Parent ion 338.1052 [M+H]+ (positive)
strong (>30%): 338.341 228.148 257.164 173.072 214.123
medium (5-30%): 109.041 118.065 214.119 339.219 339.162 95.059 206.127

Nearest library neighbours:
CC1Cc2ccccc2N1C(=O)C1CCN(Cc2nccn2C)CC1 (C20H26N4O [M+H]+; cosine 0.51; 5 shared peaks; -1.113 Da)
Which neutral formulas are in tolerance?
C16H19NO5S (-1.4 ppm), C17H21ClNO2P (-5.7 ppm), C12H20F5NS2 (+6.5 ppm); 72 CHNOPSFCl formulas within 10 ppm
Composition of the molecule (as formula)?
C16H19NO5S
Which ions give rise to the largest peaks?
118.065 C8H8N+
What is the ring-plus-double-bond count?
8
Best-matching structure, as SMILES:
c1cc(OC)c(C2CCCN2S(=O)(=O)c2ccco2)cc1OC
MS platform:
Bruker timsTOF Pro 2
Collision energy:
stepped 20/40/60 eV
Collision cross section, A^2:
254.9
